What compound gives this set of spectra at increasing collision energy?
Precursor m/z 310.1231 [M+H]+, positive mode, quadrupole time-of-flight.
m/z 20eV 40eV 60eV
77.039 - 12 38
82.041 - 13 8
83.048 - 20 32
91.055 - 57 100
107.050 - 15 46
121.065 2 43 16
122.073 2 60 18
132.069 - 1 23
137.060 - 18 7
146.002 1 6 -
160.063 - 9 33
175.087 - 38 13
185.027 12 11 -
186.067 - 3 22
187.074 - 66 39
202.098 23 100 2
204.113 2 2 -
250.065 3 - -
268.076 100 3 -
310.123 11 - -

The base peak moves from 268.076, C11H14N3O3S+, at the lowest energy to 91.055, C7H7+, at the highest.
Fragments	268.076 C11H14N3O3S+; 185.027 C8H9O3S+; 121.065 C8H9O+; 107.050 C7H7O+; 91.055 C7H7+; 82.041 C3H4N3+; 77.039 C6H5+
Formula	C14H19N3O3S
Name	4-methoxy-3-methyl-N-[1-(propan-2-yl)-1H-pyrazol-5-yl]benzene-1-sulfonamide
Smiles	COc1ccc(S(=O)(=O)Nc2ccnn2C(C)C)cc1C
